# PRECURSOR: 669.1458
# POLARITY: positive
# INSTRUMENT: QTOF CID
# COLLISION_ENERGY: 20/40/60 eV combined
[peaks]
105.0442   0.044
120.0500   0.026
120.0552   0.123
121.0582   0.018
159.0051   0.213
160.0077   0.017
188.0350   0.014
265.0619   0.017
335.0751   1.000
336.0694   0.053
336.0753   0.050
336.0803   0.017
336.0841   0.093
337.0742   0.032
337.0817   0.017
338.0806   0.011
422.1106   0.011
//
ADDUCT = [2M+H]+
FORMULA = C15H9F3N4O2
SMILES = O=C(NCc1nc(-c2ccccn2)no1)c1cc(F)c(F)c(F)c1
NAME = 3,4,5-trifluoro-N-{[3-(pyridin-2-yl)-1,2,4-oxadiazol-5-yl]methyl}benzamide
